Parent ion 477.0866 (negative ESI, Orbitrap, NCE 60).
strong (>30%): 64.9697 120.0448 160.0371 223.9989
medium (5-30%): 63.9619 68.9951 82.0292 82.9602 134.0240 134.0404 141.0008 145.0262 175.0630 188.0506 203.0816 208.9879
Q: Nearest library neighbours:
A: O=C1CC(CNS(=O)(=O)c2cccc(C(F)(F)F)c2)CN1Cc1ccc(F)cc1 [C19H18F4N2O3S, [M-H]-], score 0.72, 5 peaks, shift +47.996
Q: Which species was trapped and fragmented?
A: [M+Cl]-
Q: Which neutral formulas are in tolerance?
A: C20H21F3N2O4S (-0.5 ppm), C18H24ClFN6S2 (-1.0 ppm), C26H19FN2O2S (+4.7 ppm); 159 CHNOPSFCl formulas within 5 ppm
Q: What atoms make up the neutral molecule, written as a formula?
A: C20H21F3N2O4S
Q: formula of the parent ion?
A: C20H21ClF3N2O4S-
Q: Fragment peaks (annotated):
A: 82.0292 C4H4NO-, 68.9951 CF3-, 64.9697 HO2S-, 63.9619 O2S-
Q: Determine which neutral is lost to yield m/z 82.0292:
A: C16H17ClF3NO3S
Q: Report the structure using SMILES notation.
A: C1C(CNS(=O)(=O)c2ccccc2C(F)(F)F)CC(=O)N1c1ccc(OCC)cc1
